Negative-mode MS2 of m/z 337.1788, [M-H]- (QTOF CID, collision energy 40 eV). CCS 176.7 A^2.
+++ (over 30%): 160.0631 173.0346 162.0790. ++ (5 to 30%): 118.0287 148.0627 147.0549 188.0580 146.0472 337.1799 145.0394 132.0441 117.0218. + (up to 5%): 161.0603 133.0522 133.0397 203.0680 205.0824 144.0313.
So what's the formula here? C18H22N6O
Which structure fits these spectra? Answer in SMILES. CCC(CNC(=O)CN(C)c1ncnc2nc[nH]c12)c1ccccc1
